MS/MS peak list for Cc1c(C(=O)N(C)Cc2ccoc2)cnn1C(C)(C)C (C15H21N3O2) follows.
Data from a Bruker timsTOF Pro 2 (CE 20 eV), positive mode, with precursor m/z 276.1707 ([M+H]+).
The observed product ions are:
# > 30 %
109.0400 [C5H5N2O+]; 220.1085 [C11H14N3O2+]; 276.1710 [C15H22N3O2+]
# 5–30 %
81.0338 [C5H5O+]; 112.0760 [C6H10NO+]; 165.1027 [C9H13N2O+]
